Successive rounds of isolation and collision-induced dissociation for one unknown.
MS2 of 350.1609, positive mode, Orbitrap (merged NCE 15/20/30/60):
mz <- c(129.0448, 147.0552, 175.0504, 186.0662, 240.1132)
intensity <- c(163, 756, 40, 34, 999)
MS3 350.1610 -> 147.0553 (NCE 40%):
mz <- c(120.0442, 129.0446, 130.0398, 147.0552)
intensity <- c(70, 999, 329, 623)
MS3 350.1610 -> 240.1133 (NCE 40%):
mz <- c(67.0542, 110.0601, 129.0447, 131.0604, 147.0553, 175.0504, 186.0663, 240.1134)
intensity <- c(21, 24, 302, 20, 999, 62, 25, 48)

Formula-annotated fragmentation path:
C19H20N5O2+ -(C11H13N3O)-> C8H7N2O+
C19H20N5O2+ -(C5H6N2O)-> C14H14N3O+
1. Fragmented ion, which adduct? [M+H]+
2. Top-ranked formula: C19H19N5O2
3. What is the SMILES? Cc1ccc(OC2CCCN(C(=O)c3cnc4ccccc4n3)C2)nn1
